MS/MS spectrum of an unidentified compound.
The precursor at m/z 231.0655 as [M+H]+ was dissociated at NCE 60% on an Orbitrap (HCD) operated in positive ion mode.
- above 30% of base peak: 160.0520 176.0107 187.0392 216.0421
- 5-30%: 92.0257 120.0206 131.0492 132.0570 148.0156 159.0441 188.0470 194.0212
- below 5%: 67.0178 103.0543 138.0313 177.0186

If [M+H]+ is correct, the neutral compound is 231.0655 - 1.0073 = 230.0582 Da.
Neutral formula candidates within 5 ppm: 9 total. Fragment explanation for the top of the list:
C5H12ClFN4O3 +0.1 ppm, 58%
C13H10O4 +1.4 ppm, 98%
C11H12F2OS +2.3 ppm, 74%
The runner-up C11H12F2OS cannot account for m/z 159.0441, which C13H10O4 explains as C10H7O2+.
Fragment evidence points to C13H10O4; deviation +1.4 ppm, 9 rings plus double bonds.
Interpretation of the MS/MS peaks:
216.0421 C12H8O4+, loss of a methyl radical (CH3)
188.0470 C11H8O3+, loss of C2H3O
187.0392 C11H7O3+, loss of C2H4O
159.0441 C10H7O2+, loss of C3H4O2
Annotation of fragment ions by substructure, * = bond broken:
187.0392 *c1cc(=O)c2c(*)c3ccoc3cc2o1
Taken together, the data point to Visnagin (C13H10O4; COc1c2ccoc2cc2oc(C)cc(=O)c12).
What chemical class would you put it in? 1-benzopyrans
From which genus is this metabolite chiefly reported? Ammi
